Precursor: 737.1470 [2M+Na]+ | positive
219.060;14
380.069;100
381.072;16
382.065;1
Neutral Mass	357.0783
Formula	C17H15N3O4S
Precursor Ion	C34H30N6NaO8S2+
Instrument	Bruker timsTOF Pro 2
Collision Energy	stepped 20/40/60 eV
Ccs	275.0
